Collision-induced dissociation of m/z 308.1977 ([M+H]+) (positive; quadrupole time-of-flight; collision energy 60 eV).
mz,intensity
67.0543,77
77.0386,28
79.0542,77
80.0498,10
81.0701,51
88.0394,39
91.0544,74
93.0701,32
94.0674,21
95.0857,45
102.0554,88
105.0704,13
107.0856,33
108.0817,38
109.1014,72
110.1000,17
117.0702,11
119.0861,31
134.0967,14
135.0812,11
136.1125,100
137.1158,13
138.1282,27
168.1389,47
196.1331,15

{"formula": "C16H25N3O3", "name": "methyl 1-[(3-propyl-1,2,4-oxadiazol-5-yl)methyl]-octahydro-1H-indole-2-carboxylate", "smiles": "C(=O)(OC)C1CC2CCCCC2N1Cc1nc(CCC)no1"}
